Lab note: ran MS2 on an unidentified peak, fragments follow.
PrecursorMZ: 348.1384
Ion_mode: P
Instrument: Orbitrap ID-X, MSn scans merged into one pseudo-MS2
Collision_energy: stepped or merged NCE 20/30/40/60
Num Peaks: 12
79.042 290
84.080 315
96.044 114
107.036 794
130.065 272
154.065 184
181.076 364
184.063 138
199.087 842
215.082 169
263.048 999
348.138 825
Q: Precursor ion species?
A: [M+H]+
Q: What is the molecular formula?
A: C17H21N3O3S
Q: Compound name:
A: 1-METHYL-N-PHENYL-4-(PIPERIDINE-1-SULFONYL)-1H-PYRROLE-2-CARBOXAMIDE
Q: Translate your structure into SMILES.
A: Cn1cc(S(=O)(=O)N2CCCCC2)cc1C(=O)Nc1ccccc1
